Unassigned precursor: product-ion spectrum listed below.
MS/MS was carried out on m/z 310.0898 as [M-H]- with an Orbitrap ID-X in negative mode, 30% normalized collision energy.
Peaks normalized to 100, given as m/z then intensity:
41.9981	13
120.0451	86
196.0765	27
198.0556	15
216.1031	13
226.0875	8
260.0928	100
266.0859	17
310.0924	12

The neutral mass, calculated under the [M-H]- assumption, is 310.0898 + 1.0073 = 311.0971 Da.
5 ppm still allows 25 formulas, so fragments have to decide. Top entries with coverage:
C15H15F2NO4 +0.5 ppm, 94%
C8H15F2N7O2S -1.7 ppm, 94%
C10H16ClF2N5O2 +3.3 ppm, 94%
C9H16F2N5O3P +3.8 ppm, 94%
Tied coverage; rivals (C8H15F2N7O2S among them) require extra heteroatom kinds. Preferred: C15H15F2NO4, +0.5 ppm, RDBE 8.
Diagnostic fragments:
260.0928 C14H14NO4-, loss of CF2
216.1031 C13H14NO2-, loss of C2F2O2
198.0556 C12H8NO2-, loss of C3H6F2O2
196.0765 C13H10NO-, loss of C2H4F2O3
120.0451 C7H6NO-, loss of C8H8F2O3
Cleaved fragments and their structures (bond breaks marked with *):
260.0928 *C1CCCOC1(*)CNC(=O)c1cccc(C(=O)O)c1
120.0451 *NC(=O)c1cccc(*)c1
Compound: O=C(O)c1cccc(C(=O)NCC23OCCCC2C3(F)F)c1; Formula: C15H15F2NO4
